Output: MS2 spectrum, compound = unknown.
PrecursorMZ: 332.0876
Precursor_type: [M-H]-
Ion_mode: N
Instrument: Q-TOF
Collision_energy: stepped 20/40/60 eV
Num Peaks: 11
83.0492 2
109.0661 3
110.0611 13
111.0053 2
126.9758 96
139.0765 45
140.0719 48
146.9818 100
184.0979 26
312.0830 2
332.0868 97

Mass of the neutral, [M-H]- basis: 332.0876 + 1.0073 = 333.0949 Da
Formula: C15H18ClF2NO3, +1.6 ppm, RDBE 6 (one of 72 candidates at 10 ppm).
Assign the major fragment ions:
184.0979 C9H14NO3-, loss of C6H3ClF2
146.9818 C6H2ClF2-, loss of C9H15NO3
140.0719 C7H10NO2-, loss of C8H7ClF2O
139.0765 C8H11O2-, loss of C7H6ClF2NO
126.9758 C6HClF-, loss of C9H16FNO3
110.0611 C6H8NO-, loss of C9H9ClF2O2
Fragment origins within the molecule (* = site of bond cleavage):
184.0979 *C(=O)NC(CCO)C1CCOCC1
146.9818 *c1cc(F)c(Cl)cc1F
140.0719 *C(=O)NC(*)C1CCOCC1
110.0611 *NC(*)C1CCOCC1
This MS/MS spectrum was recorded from c1(F)cc(C(=O)NC(CCO)C2CCOCC2)c(F)cc1Cl, which has the formula C15H18ClF2NO3.
